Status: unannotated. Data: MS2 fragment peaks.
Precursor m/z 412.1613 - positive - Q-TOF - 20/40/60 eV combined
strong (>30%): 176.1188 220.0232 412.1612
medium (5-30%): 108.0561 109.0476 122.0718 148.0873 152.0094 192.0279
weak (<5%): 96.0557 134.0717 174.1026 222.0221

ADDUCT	[M+H]+
FORMULA	C21H22FN5OS
SMILES	O=C(NCC1CCN(c2ncccn2)CC1)c1csc(Cc2ccccc2F)n1
